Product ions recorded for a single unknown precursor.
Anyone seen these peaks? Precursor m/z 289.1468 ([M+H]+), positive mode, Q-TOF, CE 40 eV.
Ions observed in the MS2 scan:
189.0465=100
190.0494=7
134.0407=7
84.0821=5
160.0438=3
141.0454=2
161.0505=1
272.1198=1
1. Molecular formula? C15H17FN4O
2. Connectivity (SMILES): NC1CCCN(C(=O)c2ccn(-c3cccc(F)c3)n2)C1
